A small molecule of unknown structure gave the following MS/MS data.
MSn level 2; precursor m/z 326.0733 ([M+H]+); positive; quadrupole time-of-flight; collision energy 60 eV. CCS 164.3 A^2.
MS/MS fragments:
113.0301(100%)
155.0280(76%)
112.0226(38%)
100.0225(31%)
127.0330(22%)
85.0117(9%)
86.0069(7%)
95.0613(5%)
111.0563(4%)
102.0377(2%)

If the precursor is [M+H]+, then M = 326.0733 - 1.0073 = 325.0660 Da.
Of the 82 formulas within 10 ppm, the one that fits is C14H16ClN3O2S (+2.6 ppm, RDBE 8).
Diagnostic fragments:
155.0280 C6H7N2OS+, loss of C8H10ClNO
127.0330 C5H7N2S+, loss of C9H10ClNO2
113.0301 C5H7NS+, loss of C9H10ClN2O2
112.0226 C5H6NS+, loss of C9H11ClN2O2
100.0225 C4H6NS+, loss of C10H11ClN2O2
Q: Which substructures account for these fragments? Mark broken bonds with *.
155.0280 *C(=O)NCc1scnc1C
127.0330 *NCc1scnc1C
113.0301 *Cc1scnc1C
112.0226 *Cc1scnc1C
Formula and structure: C14H16ClN3O2S; C(CNC(=O)NCc1scnc1C)Oc1ccc(Cl)cc1
